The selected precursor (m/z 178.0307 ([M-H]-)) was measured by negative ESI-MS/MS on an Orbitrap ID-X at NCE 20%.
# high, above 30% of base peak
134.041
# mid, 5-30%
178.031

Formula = C9H6FNO2
Smiles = O=C(O)c1c[nH]c2ccc(F)cc12
